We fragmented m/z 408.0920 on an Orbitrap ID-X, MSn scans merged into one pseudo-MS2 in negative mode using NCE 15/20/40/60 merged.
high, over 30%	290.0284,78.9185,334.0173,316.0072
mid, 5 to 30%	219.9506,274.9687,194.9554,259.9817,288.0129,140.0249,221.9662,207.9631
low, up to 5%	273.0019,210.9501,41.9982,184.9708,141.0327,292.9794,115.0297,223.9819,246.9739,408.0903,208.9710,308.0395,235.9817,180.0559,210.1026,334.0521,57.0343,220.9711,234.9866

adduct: [M-H]-
formula: C18H24BrN3O3
smiles: c1cc(NC(=O)C2C3CCC(C3)N2C(=O)OC(C)(C)C)c(N)cc1Br
